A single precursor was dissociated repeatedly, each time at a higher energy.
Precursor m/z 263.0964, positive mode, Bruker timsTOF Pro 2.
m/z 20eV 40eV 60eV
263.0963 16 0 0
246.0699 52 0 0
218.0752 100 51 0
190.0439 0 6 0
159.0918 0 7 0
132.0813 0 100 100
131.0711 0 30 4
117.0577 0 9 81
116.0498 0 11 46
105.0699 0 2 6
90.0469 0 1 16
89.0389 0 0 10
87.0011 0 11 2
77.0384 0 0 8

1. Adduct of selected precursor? [M+H]+
2. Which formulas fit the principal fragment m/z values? 246.0699 C12H12N3OS+, 218.0752 C11H12N3S+, 90.0469 C7H6+
3. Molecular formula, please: C12H14N4OS
4. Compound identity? 2-{[5-(4-ethylphenyl)-4H-1,2,4-triazol-3-yl]sulfanyl}acetamide
5. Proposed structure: CCc1ccc(-c2nnc(SCC(N)=O)[nH]2)cc1
